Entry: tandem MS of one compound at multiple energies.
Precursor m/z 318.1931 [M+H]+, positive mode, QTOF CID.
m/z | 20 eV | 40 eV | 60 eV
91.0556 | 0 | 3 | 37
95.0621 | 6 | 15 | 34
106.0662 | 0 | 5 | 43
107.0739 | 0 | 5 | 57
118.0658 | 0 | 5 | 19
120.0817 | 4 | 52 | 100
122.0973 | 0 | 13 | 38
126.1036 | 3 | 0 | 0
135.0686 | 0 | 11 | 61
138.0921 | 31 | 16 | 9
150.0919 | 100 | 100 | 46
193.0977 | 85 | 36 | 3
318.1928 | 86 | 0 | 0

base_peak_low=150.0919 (C9H12NO+); base_peak_high=120.0817 (C8H10N+)
Which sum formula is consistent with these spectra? C16H23N5O2. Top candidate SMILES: Cn1cc(CN(C)C(=O)NCc2c(C)cc(C)nc2OC)cn1. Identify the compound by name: 1-[(2-methoxy-4,6-dimethylpyridin-3-yl)methyl]-3-methyl-3-[(1-methyl-1H-pyrazol-4-yl)methyl]urea.
